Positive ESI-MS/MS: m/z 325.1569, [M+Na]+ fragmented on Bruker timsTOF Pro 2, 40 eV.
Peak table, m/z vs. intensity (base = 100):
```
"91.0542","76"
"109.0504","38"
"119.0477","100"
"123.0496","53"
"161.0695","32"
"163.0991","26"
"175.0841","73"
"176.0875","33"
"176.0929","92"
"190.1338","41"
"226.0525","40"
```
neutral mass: 302.1664
precursor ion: C14H26N2NaO3S+
formula: C14H26N2O3S
groups: lactam, sulfonamide
smiles: C=CCN1CCC(N(C)S(=O)(=O)CCC(C)(C)C)C1=O
